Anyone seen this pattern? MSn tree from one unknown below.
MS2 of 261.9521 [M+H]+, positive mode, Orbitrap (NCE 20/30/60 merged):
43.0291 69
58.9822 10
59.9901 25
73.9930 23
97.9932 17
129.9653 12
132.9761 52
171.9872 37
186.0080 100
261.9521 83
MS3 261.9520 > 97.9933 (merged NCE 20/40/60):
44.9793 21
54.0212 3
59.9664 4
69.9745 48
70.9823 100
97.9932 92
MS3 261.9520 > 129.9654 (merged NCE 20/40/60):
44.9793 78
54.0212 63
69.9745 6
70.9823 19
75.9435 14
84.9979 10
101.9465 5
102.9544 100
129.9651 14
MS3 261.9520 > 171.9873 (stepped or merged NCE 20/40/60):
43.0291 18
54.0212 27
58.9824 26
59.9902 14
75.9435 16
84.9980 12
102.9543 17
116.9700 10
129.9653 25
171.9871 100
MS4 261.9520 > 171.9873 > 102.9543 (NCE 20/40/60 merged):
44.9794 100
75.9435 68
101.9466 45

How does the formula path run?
C5H4N5O2S3+ -(C2H2N3O2S2)-> C3H2N2S+
C5H4N5O2S3+ -(C2H2N3O2S)-> C3H2N2S2+
Elemental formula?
C5H3N5O2S3
Compound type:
Organosulfur compounds > Thioethers > Aryl thioethers
Any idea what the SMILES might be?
Nc1nnc(Sc2ncc([N+](=O)[O-])s2)s1
